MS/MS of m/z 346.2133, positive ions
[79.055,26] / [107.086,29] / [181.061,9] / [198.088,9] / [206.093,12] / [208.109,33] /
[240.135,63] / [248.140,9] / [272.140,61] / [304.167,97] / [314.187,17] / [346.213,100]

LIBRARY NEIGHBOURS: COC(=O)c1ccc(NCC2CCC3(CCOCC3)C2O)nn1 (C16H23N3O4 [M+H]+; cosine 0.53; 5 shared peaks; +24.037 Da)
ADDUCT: [M+H]+
FORMULA: C19H27N3O3
FRAGMENTS: 304.167 C16H22N3O3+, 272.140 C15H18N3O2+, 240.135 C11H18N3O3+
SMILES: COCCn1nc(C(=O)N(CC2CC3C=CC2C3)C(C)C)ccc1=O
INSTRUMENT: Bruker timsTOF Pro 2
COLLISION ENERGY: 20 eV
CCS: 186.6
